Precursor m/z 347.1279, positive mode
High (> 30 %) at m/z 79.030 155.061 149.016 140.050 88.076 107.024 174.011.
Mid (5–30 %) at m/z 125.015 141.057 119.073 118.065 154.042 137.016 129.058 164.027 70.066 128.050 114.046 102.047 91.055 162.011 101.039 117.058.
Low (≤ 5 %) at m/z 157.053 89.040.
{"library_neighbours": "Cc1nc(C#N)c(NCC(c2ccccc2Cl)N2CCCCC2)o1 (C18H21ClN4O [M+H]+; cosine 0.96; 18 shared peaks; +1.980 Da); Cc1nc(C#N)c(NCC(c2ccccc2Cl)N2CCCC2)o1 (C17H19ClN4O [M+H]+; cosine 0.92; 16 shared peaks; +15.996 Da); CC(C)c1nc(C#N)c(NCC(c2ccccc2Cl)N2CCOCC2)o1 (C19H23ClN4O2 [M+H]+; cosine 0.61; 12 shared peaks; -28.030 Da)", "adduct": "[M+H]+", "neutral_mass": "346.1197", "candidate_formulas": "C20H20F2OS (+1.0 ppm), C17H19ClN4O2 (+2.8 ppm), C12H24F2N2O3S2 (+2.8 ppm), C23H14N4 (-3.5 ppm), C12H19FN6O3S (-5.0 ppm); 88 CHNOPSFCl formulas within 10 ppm", "formula": "C17H19ClN4O2", "fragments": "149.016 C9H6Cl+; 88.076 C4H10NO+; 79.030 C4H3N2+", "diagnostic_ions": "125.015 = chlorobenzyl", "groups": "tertiary amine; nitrile; benzene ring; morpholine; aryl chloride", "smiles": "Cc1nc(C#N)c(NCC(c2ccccc2Cl)N2CCOCC2)o1", "instrument": "Bruker timsTOF Pro 2", "collision_energy": "60 eV"}
